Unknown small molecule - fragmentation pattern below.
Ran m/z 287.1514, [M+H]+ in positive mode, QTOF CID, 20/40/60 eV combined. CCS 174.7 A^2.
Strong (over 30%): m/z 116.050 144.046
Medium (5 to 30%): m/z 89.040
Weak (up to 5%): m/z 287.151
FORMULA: C15H18N4O2
SMILES: O=C(c1ccc2cc[nH]c2c1)N1CCN(CC(N)=O)CC1
